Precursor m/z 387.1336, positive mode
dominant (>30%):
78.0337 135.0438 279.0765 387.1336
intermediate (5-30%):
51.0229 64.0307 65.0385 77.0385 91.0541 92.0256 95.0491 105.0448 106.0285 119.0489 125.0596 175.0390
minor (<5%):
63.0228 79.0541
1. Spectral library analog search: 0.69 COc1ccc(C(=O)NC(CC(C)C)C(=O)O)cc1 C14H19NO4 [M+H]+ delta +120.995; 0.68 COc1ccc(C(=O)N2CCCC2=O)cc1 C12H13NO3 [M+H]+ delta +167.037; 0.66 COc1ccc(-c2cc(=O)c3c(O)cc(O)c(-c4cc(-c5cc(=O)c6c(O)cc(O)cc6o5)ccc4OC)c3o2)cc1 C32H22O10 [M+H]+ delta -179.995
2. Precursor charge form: [M+H]+
3. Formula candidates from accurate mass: C23H18N2O4 (-0.9 ppm), C14H17F3N8S (+3.7 ppm), C16H15F5N6 (-3.9 ppm), C26H17F3 (-5.0 ppm); 71 CHNOPSFCl formulas within 5 ppm
4. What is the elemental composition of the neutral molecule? C23H18N2O4
5. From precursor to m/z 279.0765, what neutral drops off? C7H8O
6. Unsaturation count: 16
7. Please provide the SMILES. COc1ccc(C(=O)c2oc3cc(NC(=O)c4ccncc4)ccc3c2C)cc1
8. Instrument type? Orbitrap ID-X, MSn scans merged into one pseudo-MS2
9. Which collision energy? stepped or merged NCE 20/40/45/60
